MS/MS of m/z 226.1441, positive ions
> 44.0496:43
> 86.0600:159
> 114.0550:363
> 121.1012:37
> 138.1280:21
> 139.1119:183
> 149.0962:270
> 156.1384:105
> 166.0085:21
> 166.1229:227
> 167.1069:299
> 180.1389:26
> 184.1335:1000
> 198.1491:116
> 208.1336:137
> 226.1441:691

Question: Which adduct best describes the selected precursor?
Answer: [M+H-H2O]+
Question: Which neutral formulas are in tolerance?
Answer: C12H21NO4 (+1.4 ppm), C13H17N5 (-4.1 ppm)
Question: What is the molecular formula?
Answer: C12H21NO4
Question: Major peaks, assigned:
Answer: 184.1335 C10H18NO2+, 167.1069 C10H15O2+, 114.0550 C5H8NO2+
Question: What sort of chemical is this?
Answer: Fatty Acyls / Fatty acids and conjugates
Question: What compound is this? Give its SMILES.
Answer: CC(CCCCC(=O)C(C)NC(C)=O)C(=O)O
Question: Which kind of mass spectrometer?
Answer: Orbitrap ID-X
Question: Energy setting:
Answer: NCE 15
